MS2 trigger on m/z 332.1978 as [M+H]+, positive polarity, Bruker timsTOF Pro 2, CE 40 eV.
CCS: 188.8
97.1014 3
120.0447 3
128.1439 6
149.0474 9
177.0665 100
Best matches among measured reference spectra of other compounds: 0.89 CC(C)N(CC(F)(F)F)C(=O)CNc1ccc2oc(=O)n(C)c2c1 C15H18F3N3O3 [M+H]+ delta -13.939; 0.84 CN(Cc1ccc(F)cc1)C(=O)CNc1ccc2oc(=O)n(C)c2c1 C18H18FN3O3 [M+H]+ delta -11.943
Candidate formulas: C13H28F3N3OS (0.0 ppm), C18H25N3O3 (+2.8 ppm), C23H25NO (-9.3 ppm); 23 CHNOPSFCl formulas within 10 ppm
Neutral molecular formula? C18H25N3O3
Substructure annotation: amide, aniline nitrogen, benzene ring
Deduced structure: C1CCCCC1CN(C)C(=O)CNc1ccc2oc(=O)n(C)c2c1
